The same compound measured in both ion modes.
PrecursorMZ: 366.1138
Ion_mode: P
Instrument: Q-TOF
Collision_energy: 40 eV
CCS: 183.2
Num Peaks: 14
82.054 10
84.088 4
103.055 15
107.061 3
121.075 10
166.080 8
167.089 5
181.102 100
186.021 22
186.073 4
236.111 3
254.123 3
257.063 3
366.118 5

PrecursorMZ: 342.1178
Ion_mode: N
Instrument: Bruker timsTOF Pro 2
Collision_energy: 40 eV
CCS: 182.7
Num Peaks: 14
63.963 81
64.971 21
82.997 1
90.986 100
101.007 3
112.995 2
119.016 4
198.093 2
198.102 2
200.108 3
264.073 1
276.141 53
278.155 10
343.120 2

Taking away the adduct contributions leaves 343.1246 from 366.1138 as [M+Na]+, 343.1251 from 342.1178 as [M-H]-.
Anyone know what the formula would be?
C19H21NO3S
Fragmentation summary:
from the [M+Na]+ precursor, 181.102 C14H13+; 103.055 C8H7+
SMILES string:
CC(NC(=O)C1CCS(=O)(=O)C1)(c1ccccc1)c1ccccc1
